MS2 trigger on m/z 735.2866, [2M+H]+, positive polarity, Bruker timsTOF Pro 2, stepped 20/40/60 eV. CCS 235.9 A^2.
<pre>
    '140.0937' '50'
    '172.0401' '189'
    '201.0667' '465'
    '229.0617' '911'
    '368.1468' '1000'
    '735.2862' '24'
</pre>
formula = C17H17N7O3
smiles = O=C(NCC(=O)N1CCC(c2nn[nH]n2)C1)c1cnc2ccccc2c1O
name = 4-hydroxy-N-{2-oxo-2-[3-(2H-1,2,3,4-tetrazol-5-yl)pyrrolidin-1-yl]ethyl}quinoline-3-carboxamide
